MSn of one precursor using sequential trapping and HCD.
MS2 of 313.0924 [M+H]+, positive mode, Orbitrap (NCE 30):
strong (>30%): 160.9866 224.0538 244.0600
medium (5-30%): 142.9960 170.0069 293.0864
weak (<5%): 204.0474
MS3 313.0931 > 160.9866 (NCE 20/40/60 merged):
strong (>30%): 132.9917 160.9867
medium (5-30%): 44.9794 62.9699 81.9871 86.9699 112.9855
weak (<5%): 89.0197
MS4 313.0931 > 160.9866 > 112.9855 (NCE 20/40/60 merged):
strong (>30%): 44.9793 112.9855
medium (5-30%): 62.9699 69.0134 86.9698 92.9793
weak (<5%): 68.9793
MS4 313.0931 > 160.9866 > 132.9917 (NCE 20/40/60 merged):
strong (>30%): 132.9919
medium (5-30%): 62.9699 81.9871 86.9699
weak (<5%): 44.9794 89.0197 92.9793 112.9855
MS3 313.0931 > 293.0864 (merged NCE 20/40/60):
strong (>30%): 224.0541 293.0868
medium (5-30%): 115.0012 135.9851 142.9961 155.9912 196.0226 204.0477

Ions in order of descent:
C13H15F2N4OS+ -(C7H12N4)-> C6H3F2OS+ -(CHFO)-> C5H2FS+
C13H15F2N4OS+ -(C7H12N4)-> C6H3F2OS+ -(CO)-> C5H3F2S+
C13H15F2N4OS+ -(FH)-> C13H14FN4OS+
FORMULA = C13H14F2N4OS
SMILES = O=C(c1ccsc1C(F)F)N1CCCC(n2cncn2)C1
